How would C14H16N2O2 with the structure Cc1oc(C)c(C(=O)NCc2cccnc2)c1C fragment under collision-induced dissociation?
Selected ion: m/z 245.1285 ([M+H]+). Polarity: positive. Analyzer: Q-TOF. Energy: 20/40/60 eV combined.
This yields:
m/e,I(rel),Annotation
67.054,96,C5H7+
80.050,35,C5H6N+
81.070,24,C6H9+
92.050,64,C6H6N+
93.058,81,C6H7N+
95.050,92,C6H7O+
109.065,93,C7H9O+
111.081,35,C7H11O+
135.056,57,C7H7N2O+
137.060,999,C8H9O2+
148.076,56,C9H10NO+
245.129,827,C14H17N2O2+
Ion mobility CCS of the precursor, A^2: 163.7
